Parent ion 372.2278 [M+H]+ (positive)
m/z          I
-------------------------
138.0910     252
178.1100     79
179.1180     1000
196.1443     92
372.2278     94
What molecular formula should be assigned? C21H29N3O3
Assign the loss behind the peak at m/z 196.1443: C11H12O2
Structural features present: amide; alcohol; benzene ring; imidazole
Putative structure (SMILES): Cc1nc2c(n1CCO)CCC(NC(=O)Cc1cccc(OC(C)C)c1)C2
Instrument: Orbitrap ID-X
Collision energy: NCE 45
